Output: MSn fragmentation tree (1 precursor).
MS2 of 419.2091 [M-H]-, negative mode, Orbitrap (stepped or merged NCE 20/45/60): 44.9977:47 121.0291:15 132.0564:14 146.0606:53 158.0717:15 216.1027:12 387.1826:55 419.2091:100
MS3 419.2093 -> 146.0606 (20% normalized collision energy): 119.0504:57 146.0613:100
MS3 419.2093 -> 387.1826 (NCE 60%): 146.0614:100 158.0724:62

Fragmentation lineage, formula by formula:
C24H27N4O3- -(C15H19N3O2)-> C9H8NO-
C24H27N4O3- -(CH4O)-> C23H23N4O2-
Formula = C24H28N4O3
Smiles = COCCn1c(NC(=O)C2(C)CCCN(C(=O)c3ccccc3)C2)nc2ccccc21
